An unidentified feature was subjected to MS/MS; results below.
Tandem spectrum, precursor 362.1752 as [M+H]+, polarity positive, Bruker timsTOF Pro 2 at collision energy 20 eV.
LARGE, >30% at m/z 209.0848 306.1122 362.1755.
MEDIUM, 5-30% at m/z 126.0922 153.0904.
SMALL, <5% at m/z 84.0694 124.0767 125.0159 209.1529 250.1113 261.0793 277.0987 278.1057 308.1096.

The [M+H]+ assignment implies a neutral mass of 362.1752 - 1.0073 = 361.1679 Da.
Mass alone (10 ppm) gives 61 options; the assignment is C18H24ClN5O, error +2.7 ppm, RDBE 9.
Product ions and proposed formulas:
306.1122 C14H17ClN5O+, loss of butene (C4H8)
209.0848 C11H14ClN2+, loss of C7H11N3O
Putative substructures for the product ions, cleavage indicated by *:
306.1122 *n1cc(C(=O)N2CCN(Cc3cccc(Cl)c3)CC2)nn1
209.0848 *N1CCN(Cc2cccc(Cl)c2)CC1
Answer: C18H24ClN5O, CC(C)(C)n1cc(C(=O)N2CCN(Cc3cccc(Cl)c3)CC2)nn1
